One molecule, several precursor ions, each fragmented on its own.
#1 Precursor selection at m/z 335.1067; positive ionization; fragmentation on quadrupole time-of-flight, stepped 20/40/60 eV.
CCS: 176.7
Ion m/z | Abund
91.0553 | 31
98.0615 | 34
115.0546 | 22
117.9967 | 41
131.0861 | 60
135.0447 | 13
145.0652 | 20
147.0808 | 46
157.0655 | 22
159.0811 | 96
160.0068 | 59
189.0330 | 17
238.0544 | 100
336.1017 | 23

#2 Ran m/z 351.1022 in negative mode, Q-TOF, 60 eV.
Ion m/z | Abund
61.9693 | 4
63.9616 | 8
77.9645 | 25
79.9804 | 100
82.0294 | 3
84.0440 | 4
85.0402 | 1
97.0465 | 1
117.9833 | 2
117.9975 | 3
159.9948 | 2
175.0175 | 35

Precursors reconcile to 352.1100 from 335.1067 as [M+H-H2O]+, 352.1095 from 351.1022 as [M-H]-.
formula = C16H20N2O5S
fragments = from the [M+H-H2O]+ precursor, 238.0544 C11H12NO3S+; 160.0068 C5H6NO3S+; 159.0811 C11H11O+; 147.0808 C10H11O+; 131.0861 C10H11+
smiles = c1cc(CC(CNS(=O)(=O)c2c(C)noc2C)C(=O)O)ccc1C
